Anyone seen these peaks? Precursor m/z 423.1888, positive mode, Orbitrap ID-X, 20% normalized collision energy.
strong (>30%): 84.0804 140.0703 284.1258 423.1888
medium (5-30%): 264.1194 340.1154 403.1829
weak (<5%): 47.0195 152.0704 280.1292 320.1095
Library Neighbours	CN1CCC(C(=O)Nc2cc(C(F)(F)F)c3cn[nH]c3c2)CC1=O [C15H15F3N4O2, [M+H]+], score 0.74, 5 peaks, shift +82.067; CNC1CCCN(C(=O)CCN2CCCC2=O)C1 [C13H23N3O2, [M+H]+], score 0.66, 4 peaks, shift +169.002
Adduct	[M+H]+
Formula	C22H25F3N2O3
Precursor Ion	C22H26F3N2O3+
Fragments	403.1829 C22H25F2N2O3+; 284.1258 C15H17F3NO+; 264.1194 C15H16F2NO+; 140.0703 C7H10NO2+; 84.0804 C5H10N+
Rdbe	10
Groups	amide, benzene ring, pyridine, piperidine, trifluoromethyl
Smiles	Cc1cc(OC2CCN(C(=O)CCc3ccc(C(F)(F)F)cc3)CC2)cc(=O)n1C
